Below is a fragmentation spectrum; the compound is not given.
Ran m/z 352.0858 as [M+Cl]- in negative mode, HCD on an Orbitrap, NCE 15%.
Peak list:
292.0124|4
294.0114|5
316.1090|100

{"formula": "C19H15N3O2", "smiles": "O=C(NCc1ccc(-c2ccoc2)nc1)c1c[nH]c2ccccc12"}
